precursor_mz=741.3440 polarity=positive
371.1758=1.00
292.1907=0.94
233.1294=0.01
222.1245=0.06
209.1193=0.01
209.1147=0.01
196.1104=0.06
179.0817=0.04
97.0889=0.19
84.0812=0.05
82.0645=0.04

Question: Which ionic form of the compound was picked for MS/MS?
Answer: [2M+H]+
Question: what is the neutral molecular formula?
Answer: C16H26N4O4S
Question: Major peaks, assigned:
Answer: 222.1245 C11H16N3O2+, 179.0817 C9H11N2O2+, 97.0889 C6H11N+, 84.0812 C5H10N+, 82.0645 C5H8N+
Question: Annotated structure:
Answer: CC1Cc2c(C(=O)N3CCN(S(C)(=O)=O)CC3(C)C)n[nH]c2C(C)O1
Question: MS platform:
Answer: Bruker timsTOF Pro 2
Question: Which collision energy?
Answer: 20/40/60 eV combined
Question: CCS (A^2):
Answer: 267.1
